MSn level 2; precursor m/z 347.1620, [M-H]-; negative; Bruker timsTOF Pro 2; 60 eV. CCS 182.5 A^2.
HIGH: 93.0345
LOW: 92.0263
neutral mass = 348.1685
precursor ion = C18H23N2O5-
fragments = 93.0345 C6H5O-, 92.0263 C6H4O-
formula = C18H24N2O5
rdbe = 8
groups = carboxylic acid, amide, benzene ring, piperidine
smiles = c1cc(C(=O)O)ccc1OCCNC(=O)C1CCCN(C(=O)CC)C1
